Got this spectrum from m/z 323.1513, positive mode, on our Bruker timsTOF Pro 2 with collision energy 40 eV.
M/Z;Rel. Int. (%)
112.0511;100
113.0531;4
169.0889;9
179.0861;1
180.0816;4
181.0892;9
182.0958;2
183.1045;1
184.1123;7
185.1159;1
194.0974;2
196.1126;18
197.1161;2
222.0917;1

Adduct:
[M+H]+
Formula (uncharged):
C18H18N4O2
Which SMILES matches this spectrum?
CN(C(=O)Cn1ncn(C)c1=O)c1ccccc1-c1ccccc1
